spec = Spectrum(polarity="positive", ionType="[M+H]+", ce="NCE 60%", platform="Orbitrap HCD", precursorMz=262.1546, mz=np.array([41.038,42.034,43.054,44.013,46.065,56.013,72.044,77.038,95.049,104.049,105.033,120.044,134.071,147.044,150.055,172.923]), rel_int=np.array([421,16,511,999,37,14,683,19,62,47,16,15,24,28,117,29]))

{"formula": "C14H19N3O2", "groups": "urea, benzene ring", "smiles": "CCN(C(=O)NCc1noc2ccccc12)C(C)C"}
